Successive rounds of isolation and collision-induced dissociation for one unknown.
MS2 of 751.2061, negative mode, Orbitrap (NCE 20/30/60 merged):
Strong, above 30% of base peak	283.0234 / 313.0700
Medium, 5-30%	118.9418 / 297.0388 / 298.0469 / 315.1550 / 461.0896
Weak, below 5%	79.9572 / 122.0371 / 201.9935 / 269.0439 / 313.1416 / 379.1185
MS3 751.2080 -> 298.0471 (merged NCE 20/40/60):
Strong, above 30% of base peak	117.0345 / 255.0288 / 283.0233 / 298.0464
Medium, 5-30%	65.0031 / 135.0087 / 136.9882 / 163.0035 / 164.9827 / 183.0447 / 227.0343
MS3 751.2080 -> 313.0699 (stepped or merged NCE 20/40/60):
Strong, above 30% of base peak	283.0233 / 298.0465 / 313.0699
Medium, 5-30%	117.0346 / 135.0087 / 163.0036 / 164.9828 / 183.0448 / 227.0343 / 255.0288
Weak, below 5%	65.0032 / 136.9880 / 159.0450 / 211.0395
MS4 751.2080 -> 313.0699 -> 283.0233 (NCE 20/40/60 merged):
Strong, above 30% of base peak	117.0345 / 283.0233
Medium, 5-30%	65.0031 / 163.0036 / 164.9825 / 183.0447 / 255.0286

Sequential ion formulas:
C34H39O19- -(C18H29O13)-> C16H10O6-
C34H39O19- -(C17H26O13)-> C17H13O6- -(C2H6)-> C15H7O6-
{"adduct": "[M+HCOO]-", "formula": "C33H38O17", "smiles": "COc1ccc(-c2cc(=O)c3c(O)c(OC)c(OC4OC(COC5OC(C)C(O)C(OC(C)=O)C5OC(C)=O)C(O)C(O)C4O)cc3o2)cc1", "name": "Isolinariinn C"}
